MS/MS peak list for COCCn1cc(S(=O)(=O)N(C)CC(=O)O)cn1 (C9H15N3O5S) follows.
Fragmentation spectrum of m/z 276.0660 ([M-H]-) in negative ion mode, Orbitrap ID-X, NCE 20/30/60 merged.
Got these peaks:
strong (30-100%) | 189.0332 / 276.0654
medium (5-30%) | 67.0296 / 93.0453
weak (0-5%) | 66.0344 / 80.0374 / 98.0606 / 125.0716 / 205.0645
